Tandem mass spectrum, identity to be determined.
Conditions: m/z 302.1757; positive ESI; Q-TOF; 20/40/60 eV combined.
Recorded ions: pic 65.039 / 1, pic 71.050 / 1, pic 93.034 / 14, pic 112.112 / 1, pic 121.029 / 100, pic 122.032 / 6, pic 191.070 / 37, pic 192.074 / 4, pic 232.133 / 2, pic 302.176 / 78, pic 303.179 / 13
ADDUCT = [M+H]+
PRECURSOR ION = C18H24NO3+
FRAGMENTS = 191.070 C11H11O3+; 121.029 C7H5O2+; 93.034 C6H5O+
FORMULA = C18H23NO3
SMILES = O=C(c1ccc(OC2CCOC2)cc1)N1CCC2(CC1)CC2
